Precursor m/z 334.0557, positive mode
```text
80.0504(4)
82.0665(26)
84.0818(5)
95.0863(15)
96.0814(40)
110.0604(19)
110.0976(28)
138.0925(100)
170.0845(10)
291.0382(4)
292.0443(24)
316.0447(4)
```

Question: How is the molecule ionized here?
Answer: [M+H]+
Question: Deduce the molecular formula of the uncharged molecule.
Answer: C15H16BrN3O
Question: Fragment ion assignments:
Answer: 292.0443 C13H15BrN3+, 138.0925 C8H12NO+, 110.0976 C7H12N+, 96.0814 C6H10N+, 82.0665 C5H8N+
Question: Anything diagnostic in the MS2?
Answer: 84.0818 = tetrahydropyridinium (piperidine type)
Question: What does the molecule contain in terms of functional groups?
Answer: lactam; aniline nitrogen; nitrile; benzene ring; piperidine; aryl bromide
Question: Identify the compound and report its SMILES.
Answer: N#Cc1cc(Br)ccc1NC1CC(=O)N2CCCCC12
Question: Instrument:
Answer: Bruker timsTOF Pro 2
Question: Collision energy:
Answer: 40 eV
Question: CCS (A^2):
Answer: 242.0
